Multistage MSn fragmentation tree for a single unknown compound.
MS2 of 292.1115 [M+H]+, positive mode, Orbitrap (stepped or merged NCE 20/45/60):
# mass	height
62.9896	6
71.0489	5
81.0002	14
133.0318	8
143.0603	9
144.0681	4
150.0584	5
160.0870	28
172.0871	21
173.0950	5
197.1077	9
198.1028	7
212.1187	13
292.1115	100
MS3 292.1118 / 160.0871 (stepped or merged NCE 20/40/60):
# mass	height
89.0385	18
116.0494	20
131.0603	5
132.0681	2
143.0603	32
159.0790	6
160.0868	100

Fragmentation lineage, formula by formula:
C14H18N3O2S+, minus C5H8O2S gives C9H10N3+
- State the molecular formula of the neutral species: C14H17N3O2S
- Structure, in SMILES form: Cc1ccc2ncnc(NCC3(S(C)(=O)=O)CC3)c2c1
